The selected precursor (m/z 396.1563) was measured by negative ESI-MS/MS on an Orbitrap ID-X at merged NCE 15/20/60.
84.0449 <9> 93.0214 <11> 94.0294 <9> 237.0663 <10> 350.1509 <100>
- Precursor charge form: [M+HCOO]-
- Possible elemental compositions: C20H21N3O3 (-0.6 ppm), C11H23FN7O3P (-0.9 ppm), C15H21F4N3O2 (+3.2 ppm); 25 CHNOPSFCl formulas within 5 ppm
- What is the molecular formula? C20H21N3O3
- Structural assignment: O=C1CCCN1CCC1CN(C(=O)c2cc[nH]c(=O)c2)c2ccccc21
